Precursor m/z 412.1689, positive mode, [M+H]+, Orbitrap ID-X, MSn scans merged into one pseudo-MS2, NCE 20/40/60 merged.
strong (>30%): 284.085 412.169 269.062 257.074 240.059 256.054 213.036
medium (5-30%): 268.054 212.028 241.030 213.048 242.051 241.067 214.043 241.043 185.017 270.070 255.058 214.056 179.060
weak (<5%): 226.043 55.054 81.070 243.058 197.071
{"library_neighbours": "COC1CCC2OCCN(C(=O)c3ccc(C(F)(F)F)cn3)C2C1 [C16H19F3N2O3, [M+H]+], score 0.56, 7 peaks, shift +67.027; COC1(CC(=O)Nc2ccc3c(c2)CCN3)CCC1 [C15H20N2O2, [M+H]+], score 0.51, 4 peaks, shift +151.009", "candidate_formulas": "C22H25N3O3S (-0.1 ppm), C11H28ClF2N7O3S (-3.6 ppm), C23H26NO4P (+4.1 ppm), C15H27F5NO4P (+4.5 ppm), C21H30ClNO3S (-4.5 ppm); 66 CHNOPSFCl formulas within 5 ppm", "formula": "C22H25N3O3S", "fragments": "284.085 C15H14N3OS+; 257.074 C14H13N2OS+; 240.059 C13H10N3S+", "smiles": "COc1ccc(-c2csc3ncnc(N4CCOCC5(CCOCC5)C4)c23)cc1"}
